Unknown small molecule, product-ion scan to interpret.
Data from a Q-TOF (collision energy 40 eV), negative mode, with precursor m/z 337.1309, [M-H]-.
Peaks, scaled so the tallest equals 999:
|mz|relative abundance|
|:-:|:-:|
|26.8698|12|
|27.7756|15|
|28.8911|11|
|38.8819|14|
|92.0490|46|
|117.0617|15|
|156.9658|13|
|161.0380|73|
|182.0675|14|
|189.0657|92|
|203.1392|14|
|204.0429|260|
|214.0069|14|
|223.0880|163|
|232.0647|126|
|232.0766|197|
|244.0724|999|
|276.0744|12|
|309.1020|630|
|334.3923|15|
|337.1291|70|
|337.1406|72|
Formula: C18H18N4O3
Name: 3-ethyl-2,4-dioxo-N-[2-(pyridin-4-yl)ethyl]-1,2,3,4-tetrahydroquinazoline-7-carboxamide
Smiles: c1(CCNC(=O)c2ccc3c(=O)n(CC)c(=O)[nH]c3c2)ccncc1
